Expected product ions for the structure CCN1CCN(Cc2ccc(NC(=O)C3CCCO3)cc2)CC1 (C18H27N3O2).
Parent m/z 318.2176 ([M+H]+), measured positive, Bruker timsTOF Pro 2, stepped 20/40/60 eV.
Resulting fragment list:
FAINT [below 5%]:
71.049
MODERATE [5-30%]:
115.123, 318.219
INTENSE [above 30% of base peak]:
106.066, 204.103
CCS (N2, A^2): 188.7
